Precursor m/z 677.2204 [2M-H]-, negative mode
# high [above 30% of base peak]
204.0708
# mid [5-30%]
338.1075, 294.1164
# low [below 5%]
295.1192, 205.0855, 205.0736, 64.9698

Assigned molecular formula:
C16H21NO5S
Translate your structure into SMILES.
Cc1ccc(S(=O)(=O)N2CCOC(C)(C3CC3)C2)cc1C(=O)O
Instrument:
Bruker timsTOF Pro 2
Which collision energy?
60 eV
Collision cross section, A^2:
246.8
